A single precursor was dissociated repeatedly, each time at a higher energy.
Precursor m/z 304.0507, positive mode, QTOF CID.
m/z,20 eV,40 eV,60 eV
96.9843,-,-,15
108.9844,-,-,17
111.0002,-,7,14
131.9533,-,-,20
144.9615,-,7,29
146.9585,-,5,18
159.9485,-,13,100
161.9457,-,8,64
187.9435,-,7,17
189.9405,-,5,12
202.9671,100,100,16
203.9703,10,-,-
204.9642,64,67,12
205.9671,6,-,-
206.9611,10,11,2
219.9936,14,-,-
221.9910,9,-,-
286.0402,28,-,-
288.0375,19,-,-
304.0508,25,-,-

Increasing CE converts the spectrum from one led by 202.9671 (C8H5Cl2O2+) to one led by 159.9485 (C6H2Cl2O+).
Selected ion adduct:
[M+H]+
MS2 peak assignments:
286.0402 C13H14Cl2NO2+, 219.9936 C8H8Cl2NO2+, 202.9671 C8H5Cl2O2+, 187.9435 C7H2Cl2O2+, 159.9485 C6H2Cl2O+, 144.9615 C6H3Cl2+, 131.9533 C5H2Cl2+, 111.0002 C6H4Cl+
From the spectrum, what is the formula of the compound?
C13H15Cl2NO3
Propose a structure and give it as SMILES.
COc1cc(Cl)c(Cl)cc1C(=O)NC1CCCC1O
Which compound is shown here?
4,5-dichloro-N-[(1S,2S)-2-hydroxycyclopentyl]-2-methoxybenzamide
